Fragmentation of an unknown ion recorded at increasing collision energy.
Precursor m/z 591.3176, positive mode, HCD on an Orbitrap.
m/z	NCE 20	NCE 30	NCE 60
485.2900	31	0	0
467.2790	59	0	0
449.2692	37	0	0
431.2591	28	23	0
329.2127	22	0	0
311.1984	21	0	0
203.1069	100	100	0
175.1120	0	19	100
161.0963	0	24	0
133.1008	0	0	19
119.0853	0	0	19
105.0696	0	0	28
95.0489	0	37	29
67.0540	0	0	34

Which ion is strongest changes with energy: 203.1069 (C13H15O2+) at the low end, 175.1120 (C12H15O+) at the high end.
1. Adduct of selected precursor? [M+H]+
2. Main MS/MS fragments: 485.2900 C29H41O6+; 467.2790 C29H39O5+; 449.2692 C29H37O4+; 329.2127 C21H29O3+; 203.1069 C13H15O2+; 175.1120 C12H15O+; 161.0963 C11H13O+; 133.1008 C10H13+
3. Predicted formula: C32H46O10
4. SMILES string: C1(O)CC2(C)C3CC=C(C(C)(C)C(=O)O)C(CC(=O)O)C3(C)C(=O)CC2(C)C1C(C)(O)C(=O)C=CC(C)(C)OC(C)=O
